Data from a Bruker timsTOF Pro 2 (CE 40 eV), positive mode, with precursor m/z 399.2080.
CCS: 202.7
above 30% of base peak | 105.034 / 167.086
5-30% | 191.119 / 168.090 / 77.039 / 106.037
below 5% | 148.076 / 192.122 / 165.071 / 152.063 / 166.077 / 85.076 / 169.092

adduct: [M+H]+
neutral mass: 398.1994
candidate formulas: C26H26N2O2 (+3.3 ppm), C13H28F2N8O2S (-4.2 ppm), C17H36Cl2N4S (-7.7 ppm), C17H34O8S (+8.2 ppm), C14H31ClN6O5 (-9.3 ppm); 85 CHNOPSFCl formulas within 10 ppm
formula: C26H26N2O2
rdbe: 15
smiles: O=C(CC(c1ccccc1)c1ccccc1)N1CCN(C(=O)c2ccccc2)CC1
